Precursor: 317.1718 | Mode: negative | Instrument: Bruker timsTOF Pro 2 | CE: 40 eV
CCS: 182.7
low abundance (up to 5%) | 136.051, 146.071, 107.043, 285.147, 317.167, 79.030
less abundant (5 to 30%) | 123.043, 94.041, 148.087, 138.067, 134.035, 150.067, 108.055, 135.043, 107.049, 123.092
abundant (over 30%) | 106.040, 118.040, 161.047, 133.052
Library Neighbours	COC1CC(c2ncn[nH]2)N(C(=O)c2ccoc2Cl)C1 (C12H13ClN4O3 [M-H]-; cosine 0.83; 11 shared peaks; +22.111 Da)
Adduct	[M-H]-
Formula	C15H22N6O2
Fragments	161.047 C7H5N4O-, 133.052 C6H5N4-, 118.040 C6H4N3-, 106.040 C5H4N3-, 94.041 C4H4N3-
Smiles	COC1CC(c2ncn[nH]2)N(C(=O)c2cc(C(C)C)nn2C)C1
